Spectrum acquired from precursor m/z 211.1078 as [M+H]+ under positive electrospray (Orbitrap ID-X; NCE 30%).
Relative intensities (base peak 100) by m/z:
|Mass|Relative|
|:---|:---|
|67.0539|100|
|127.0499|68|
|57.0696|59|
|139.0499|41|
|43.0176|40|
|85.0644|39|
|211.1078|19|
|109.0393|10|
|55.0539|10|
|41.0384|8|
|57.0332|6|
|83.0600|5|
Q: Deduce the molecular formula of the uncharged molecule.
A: C10H14N2O3
Q: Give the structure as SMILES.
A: n1(C2CCOCC2)ncc(C(=O)O)c1C
